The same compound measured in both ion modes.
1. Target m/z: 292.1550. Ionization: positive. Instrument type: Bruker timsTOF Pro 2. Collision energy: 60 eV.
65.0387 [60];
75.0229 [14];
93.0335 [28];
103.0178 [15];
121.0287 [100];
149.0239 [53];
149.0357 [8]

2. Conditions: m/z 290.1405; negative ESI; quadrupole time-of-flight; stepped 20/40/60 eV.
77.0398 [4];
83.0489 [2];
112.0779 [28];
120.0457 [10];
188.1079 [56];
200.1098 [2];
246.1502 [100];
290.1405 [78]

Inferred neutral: 291.1477 from 292.1550 as [M+H]+, 291.1478 from 290.1405 as [M-H]-
Q: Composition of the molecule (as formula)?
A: C16H21NO4
Q: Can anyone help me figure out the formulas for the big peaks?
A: from the [M-H]- precursor, 246.1502 C15H20NO2-, 188.1079 C12H14NO-, 120.0457 C7H6NO-, 112.0779 C6H10NO-, 77.0398 C6H5-
Q: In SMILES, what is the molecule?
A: c1(C(=O)O)ccc(C(=O)N2CCCC(COCC)C2)cc1
